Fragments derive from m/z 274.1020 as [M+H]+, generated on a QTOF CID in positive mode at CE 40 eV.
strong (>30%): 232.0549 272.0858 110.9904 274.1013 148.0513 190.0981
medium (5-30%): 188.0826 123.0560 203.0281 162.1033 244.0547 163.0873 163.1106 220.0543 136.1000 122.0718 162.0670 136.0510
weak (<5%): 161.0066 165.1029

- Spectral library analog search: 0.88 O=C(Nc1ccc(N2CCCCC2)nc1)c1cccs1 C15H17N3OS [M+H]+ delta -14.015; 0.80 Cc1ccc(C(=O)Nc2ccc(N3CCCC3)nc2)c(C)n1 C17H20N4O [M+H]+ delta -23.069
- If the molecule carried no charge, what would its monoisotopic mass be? 273.0936
- Which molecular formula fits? C14H15N3OS
- Precursor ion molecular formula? C14H16N3OS+
- Peak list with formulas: 232.0549 C11H10N3OS+, 203.0281 C10H7N2OS+, 190.0981 C10H12N3O+, 188.0826 C10H10N3O+, 162.1033 C9H12N3+, 148.0513 C7H6N3O+, 123.0560 C6H7N2O+, 110.9904 C5H3OS+
- Structural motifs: amide; pyridine; pyrrolidine; thiophene
- 2D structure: O=C(Nc1ccc(N2CCCC2)nc1)c1cccs1
